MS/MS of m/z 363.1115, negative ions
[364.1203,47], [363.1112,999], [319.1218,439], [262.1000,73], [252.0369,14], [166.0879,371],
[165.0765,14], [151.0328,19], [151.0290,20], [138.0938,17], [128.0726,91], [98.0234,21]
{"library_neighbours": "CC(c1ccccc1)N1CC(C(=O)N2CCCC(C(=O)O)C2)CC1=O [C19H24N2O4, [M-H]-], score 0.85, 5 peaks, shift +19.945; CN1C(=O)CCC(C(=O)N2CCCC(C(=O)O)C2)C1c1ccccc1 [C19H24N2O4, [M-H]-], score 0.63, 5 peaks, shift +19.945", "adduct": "[M-H]-", "neutral_mass": "364.1190", "candidate_formulas": "C18H21ClN2O4 (-0.6 ppm), C16H20N4O4S (-4.8 ppm), C17H18F2N4OS (+5.0 ppm); 118 CHNOPSFCl formulas within 10 ppm", "formula": "C18H21ClN2O4", "precursor_ion": "C18H20ClN2O4-", "smiles": "OC(=O)C1CCCN(C(=O)C2CC(=O)N(C)C2c2cccc(Cl)c2)C1", "instrument": "Bruker timsTOF Pro 2", "collision_energy": "20/40/60 eV combined", "ccs": "193.9"}
